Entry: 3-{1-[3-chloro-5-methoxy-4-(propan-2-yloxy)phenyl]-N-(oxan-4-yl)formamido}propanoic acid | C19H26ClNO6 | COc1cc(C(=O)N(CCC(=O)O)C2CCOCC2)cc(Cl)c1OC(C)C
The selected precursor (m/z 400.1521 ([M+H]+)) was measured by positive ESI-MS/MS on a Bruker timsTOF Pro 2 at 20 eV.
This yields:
{"mz": [114.0916, 185.0001, 227.0470, 382.1420, 400.1516], "ab": [2, 100, 81, 3, 9]}
